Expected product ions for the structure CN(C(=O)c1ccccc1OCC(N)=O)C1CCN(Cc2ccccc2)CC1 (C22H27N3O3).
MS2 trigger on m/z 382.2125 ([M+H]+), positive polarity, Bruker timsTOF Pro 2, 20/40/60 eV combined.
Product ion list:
[91.0545,100.0] <C7H7+>
[93.0336,2.2] <C6H5O+>
[121.0289,42.1] <C7H5O2+>
[150.0554,4.2] <C8H8NO2+>
[174.1284,75.4] <C12H16N+>
[178.0497,3.0] <C9H8NO3+>
[382.2132,75.5] <C22H28N3O3+>
Ion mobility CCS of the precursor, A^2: 187.6
